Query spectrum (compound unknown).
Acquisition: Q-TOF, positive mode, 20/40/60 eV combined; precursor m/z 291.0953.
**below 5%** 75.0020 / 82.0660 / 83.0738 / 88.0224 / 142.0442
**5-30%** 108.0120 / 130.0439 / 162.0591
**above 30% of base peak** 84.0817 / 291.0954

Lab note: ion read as [M+H]+, so M = 291.0953 - 1.0073 = 290.0880 Da.
Within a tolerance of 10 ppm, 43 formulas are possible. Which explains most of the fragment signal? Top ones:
C8H12F2N8S +2.3 ppm, 100%
C15H15FN2OS -3.1 ppm, 100%
C10H18N4O2S2 +3.1 ppm, 100%
Fragments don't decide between C10H18N4O2S2 and C8H12F2N8S here. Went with C10H18N4O2S2 (+3.1 ppm, RDBE 4).
Given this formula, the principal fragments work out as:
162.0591 C6H12NO2S+, loss of C4H7N3S
130.0439 C4H8N3S+, loss of C6H11NO2S
108.0120 C2H6NO2S+, loss of C8H13N3S
84.0817 C5H10N+, loss of C5H9N3O2S2; tetrahydropyridinium (piperidine type)
82.0660 C5H8N+, loss of C5H11N3O2S2
Pieces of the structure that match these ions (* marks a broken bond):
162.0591 *C1CCN(S(C)(=O)=O)CC1
130.0439 *Nc1nc(CC)ns1
84.0817 *C1CCN(*)CC1
82.0660 *C1CCN(*)CC1
All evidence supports C10H18N4O2S2 with the connectivity CCc1nsc(NC2CCN(S(C)(=O)=O)CC2)n1.
